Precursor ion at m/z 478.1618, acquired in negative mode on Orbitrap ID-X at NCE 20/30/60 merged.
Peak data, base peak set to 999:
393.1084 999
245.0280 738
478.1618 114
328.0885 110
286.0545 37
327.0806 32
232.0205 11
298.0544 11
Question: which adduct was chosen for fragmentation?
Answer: [M-H]-
Question: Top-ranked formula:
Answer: C23H25ClF3N5O
Question: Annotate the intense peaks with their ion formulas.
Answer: 393.1084 C19H17ClF3N4-; 327.0806 C17H13ClFN4-
Question: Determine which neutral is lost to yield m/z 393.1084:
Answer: C4H7NO
Question: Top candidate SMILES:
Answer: CC(C)NC(=O)N1CCC(N=C2Nc3cc(F)ccc3N(CC(F)F)c3ccc(Cl)cc32)C1
Question: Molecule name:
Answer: NVS-PAK1-1
